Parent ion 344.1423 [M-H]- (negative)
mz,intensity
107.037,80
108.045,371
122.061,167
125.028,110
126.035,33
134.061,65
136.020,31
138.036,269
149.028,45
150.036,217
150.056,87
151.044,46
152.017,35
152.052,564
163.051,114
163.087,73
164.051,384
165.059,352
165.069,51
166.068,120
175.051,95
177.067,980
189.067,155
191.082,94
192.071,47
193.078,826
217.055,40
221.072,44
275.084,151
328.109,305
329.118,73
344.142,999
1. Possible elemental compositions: C15H21F2N3O4 (-1.3 ppm), C18H20FN3O3 (+2.0 ppm), C9H25FN7O2PS (-4.7 ppm), C13H23N5O4S (+7.2 ppm), C12H25ClFN3O5 (+8.4 ppm); 59 CHNOPSFCl formulas within 10 ppm
2. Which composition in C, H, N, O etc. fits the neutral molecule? C18H20FN3O3
3. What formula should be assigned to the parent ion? C18H19FN3O3-
4. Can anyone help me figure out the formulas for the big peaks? 193.078 C10H10FN2O-, 177.067 C9H9N2O2-, 164.051 C9H7FNO-, 152.052 C8H7FNO-, 108.045 C6H6NO-
5. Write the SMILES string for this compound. COc1cc(N2CCN(C(=O)c3cc(C)nc(O)c3)CC2)ccc1F
6. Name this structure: 4-[4-(4-fluoro-3-methoxyphenyl)piperazine-1-carbonyl]-6-methylpyridin-2-ol
7. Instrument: Bruker timsTOF Pro 2
8. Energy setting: 40 eV
9. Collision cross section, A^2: 192.8
